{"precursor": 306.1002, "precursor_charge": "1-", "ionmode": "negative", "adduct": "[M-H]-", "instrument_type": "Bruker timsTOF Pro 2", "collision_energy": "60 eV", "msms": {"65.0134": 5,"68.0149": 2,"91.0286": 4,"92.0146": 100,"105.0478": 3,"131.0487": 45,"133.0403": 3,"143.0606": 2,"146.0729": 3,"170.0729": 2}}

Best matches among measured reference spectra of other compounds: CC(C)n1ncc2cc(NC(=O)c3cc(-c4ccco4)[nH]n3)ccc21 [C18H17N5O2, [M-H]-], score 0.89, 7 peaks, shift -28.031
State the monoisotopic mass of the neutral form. 307.1069
Which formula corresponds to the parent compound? C16H13N5O2
Which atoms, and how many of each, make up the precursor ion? C16H12N5O2-
Major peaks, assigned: 146.0729 C8H8N3-; 65.0134 C3HN2-
Q: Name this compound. 5-(furan-2-yl)-N-(1-methyl-1H-indazol-4-yl)-1H-pyrazole-3-carboxamide
Annotation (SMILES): n1cc2c(NC(=O)c3cc(-c4ccco4)[nH]n3)cccc2n1C
